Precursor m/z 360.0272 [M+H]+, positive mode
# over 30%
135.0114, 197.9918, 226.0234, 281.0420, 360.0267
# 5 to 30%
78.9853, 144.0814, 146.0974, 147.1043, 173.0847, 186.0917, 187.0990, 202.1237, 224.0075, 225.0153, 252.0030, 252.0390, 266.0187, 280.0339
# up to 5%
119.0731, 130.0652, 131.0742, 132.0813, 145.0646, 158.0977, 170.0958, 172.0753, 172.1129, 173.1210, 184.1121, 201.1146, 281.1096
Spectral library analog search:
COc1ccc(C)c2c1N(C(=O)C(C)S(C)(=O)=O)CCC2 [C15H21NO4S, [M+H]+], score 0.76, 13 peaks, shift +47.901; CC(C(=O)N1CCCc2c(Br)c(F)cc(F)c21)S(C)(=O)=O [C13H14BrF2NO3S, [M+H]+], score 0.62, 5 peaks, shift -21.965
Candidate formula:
C14H18BrNO3S
Calculated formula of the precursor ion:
C14H19BrNO3S+
What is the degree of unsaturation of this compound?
6
Structure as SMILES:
Cc1c(Br)ccc2c1N(C(=O)C(C)S(C)(=O)=O)CCC2
Instrument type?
Bruker timsTOF Pro 2
Which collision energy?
stepped 20/40/60 eV
CCS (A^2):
167.5
